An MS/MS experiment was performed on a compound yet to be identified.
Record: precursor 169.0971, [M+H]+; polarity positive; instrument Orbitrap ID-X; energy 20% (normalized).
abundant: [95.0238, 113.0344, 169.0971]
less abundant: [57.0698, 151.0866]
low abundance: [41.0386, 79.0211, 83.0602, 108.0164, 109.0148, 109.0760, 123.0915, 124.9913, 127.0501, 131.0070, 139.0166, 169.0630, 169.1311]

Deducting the [M+H]+ adduct from the precursor gives 169.0971 - 1.0073 = 168.0898 Da.
Formula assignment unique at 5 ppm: C8H12N2O2 (err -0.3 ppm, RDBE 4).
Sub-formulas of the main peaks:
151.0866 C8H11N2O+, loss of water (H2O)
113.0344 C4H5N2O2+, loss of C4H8
95.0238 C4H3N2O+, loss of C4H10O
57.0698 C4H9+, loss of C4H4N2O2; butyl cation
Fragment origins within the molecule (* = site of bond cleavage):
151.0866 *C(=O)c1ccn(C(C)CC)n1
113.0344 *n1ccc(C(=O)O)n1
95.0238 *C(=O)c1ccn(*)n1
57.0698 *C(C)CC
The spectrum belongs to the C8H12N2O2 compound n1(C(C)CC)ccc(C(=O)O)n1.
